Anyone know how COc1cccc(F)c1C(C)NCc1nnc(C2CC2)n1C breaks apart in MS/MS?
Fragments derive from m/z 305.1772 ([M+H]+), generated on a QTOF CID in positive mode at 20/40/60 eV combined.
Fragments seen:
68.0499 Th / 4; 77.0390 Th / 17; 82.0655 Th / 6; 83.0608 Th / 3; 103.0550 Th / 39; 123.0614 Th / 5; 124.0877 Th / 77; 136.0879 Th / 40; 138.0484 Th / 13; 153.0718 Th / 100; 153.1143 Th / 97; 305.1772 Th / 7
Collision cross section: 168.7
